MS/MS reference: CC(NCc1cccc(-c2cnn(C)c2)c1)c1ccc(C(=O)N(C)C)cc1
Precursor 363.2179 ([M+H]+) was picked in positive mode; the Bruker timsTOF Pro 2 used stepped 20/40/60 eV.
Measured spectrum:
- 77.0382(5)
- 103.0545(10)
- 105.0338(10)
- 105.0700(3)
- 130.0656(7)
- 144.0811(5)
- 155.0609(10)
- 156.0678(5)
- 171.0923(100)
- 176.1073(10)
- 212.1186(9)
- 213.1244(5)
- 275.1399(19)
- 318.1608(68)
- 363.2189(45)
Collision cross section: 185.8
